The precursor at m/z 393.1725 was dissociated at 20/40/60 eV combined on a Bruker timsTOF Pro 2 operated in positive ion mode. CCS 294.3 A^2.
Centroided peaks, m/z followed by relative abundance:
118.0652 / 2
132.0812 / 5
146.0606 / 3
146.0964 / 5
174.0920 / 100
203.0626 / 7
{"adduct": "[M+H]+", "formula": "C22H21FN4O2", "name": "1-(4-fluoro-2-methylphenyl)-N-[1-(2-oxo-1,2,3,4-tetrahydroquinolin-6-yl)ethyl]-1H-pyrazole-3-carboxamide", "smiles": "Cc1cc(F)ccc1-n1ccc(C(=O)NC(C)c2ccc3c(c2)CCC(=O)N3)n1"}
